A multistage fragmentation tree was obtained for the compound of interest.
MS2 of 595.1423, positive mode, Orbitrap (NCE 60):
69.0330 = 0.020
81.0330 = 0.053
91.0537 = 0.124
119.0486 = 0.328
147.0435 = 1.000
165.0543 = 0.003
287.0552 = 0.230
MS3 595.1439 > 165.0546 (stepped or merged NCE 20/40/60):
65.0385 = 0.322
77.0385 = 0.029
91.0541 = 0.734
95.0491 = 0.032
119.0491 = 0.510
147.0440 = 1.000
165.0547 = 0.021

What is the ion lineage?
C30H27O13+ -(C21H18O10)-> C9H9O3+
{"adduct": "[M+H]+", "formula": "C30H26O13", "name": "Tiliroside", "smiles": "O=C(C=Cc1ccc(O)cc1)OCC1OC(Oc2c(-c3ccc(O)cc3)oc3cc(O)cc(O)c3c2=O)C(O)C(O)C1O"}
